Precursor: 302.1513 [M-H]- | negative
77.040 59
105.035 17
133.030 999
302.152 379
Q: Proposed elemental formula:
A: C16H21N3O3
Q: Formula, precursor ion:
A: C16H20N3O3-
Q: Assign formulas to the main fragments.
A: 133.030 C8H5O2-; 77.040 C6H5-
Q: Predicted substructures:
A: amide; phenol; urea; benzene ring; piperidine
Q: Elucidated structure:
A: O=C(Cc1ccccc1O)N1CCC(N2CCNC2=O)CC1
Q: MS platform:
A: Bruker timsTOF Pro 2
Q: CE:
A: 20/40/60 eV combined
Q: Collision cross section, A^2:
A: 170.4
